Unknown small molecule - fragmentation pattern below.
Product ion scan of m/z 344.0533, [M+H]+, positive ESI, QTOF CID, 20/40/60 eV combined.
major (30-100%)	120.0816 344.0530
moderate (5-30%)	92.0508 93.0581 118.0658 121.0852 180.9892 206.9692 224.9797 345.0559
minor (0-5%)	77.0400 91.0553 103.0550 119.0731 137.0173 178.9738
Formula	C16H13N3O2S2
Smiles	c1cn2c(nc3sc(C(=O)OCCCc4ccncc4)cc32)s1
